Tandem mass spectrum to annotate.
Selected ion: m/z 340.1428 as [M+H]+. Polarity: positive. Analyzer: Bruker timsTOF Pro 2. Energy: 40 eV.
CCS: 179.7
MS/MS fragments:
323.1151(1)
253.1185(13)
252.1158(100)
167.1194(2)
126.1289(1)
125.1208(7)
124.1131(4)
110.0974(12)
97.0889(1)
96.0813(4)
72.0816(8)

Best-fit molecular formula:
C16H22ClN3O3
Annotated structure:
CC(C(=O)NC(N)=O)N1CCCC(COc2ccccc2Cl)C1
Give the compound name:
(2-{3-[(2-chlorophenoxy)methyl]piperidin-1-yl}propanoyl)urea
